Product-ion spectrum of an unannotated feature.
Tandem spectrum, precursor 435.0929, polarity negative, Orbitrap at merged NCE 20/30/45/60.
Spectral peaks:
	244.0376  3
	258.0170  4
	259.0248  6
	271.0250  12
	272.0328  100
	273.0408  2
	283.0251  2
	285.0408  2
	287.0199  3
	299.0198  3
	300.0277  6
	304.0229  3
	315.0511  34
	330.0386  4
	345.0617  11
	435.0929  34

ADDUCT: [M-H]-
FRAGMENTS: 345.0617 C17H13O8-, 315.0511 C16H11O7-, 300.0277 C15H8O7-, 272.0328 C14H8O6-, 271.0250 C14H7O6-
FORMULA: C20H20O11
RDBE: 11
NP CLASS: Shikimates and Phenylpropanoids; Xanthones
GROUPS: phenol; alcohol; methoxy; benzene ring
NAME: 7-O-Methylmangiferin
SMILES: c1(OC)cc2c(=O)c3c(O)c(C4OC(CO)C(O)C(O)C4O)c(O)cc3oc2cc1O
